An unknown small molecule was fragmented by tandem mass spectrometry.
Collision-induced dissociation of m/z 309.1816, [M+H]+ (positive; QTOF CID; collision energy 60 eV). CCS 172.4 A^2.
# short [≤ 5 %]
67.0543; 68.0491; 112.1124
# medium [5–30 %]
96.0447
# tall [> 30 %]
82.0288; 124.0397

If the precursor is [M+H]+, then M = 309.1816 - 1.0073 = 308.1743 Da.
With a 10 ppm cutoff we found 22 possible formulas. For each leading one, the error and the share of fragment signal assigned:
C9H24N8O2S +0.1 ppm, 51%
C17H20N6 -2.0 ppm, 51%
C16H24N2O4 +2.3 ppm, 100%
C14H21FN6O -5.7 ppm, 100%
C16H25ClN4 -8.0 ppm, 51%
Fragment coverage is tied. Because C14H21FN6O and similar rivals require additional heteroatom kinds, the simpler C16H24N2O4 is chosen (+2.3 ppm; RDBE 6).
Explaining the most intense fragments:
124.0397 C6H6NO2+, loss of C10H19NO2
112.1124 C7H14N+, loss of C9H11NO4
96.0447 C5H6NO+, loss of C11H19NO3
82.0288 C4H4NO+, loss of C12H21NO3
For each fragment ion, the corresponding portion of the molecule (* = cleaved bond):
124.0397 *C(=O)c1nc(C)oc1C
112.1124 *N1CCCC1(*)CCC
96.0447 *c1nc(C)oc1C
In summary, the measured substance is CCCC1(C(=O)OCC)CCCN1C(=O)c1nc(C)oc1C, of composition C16H24N2O4.
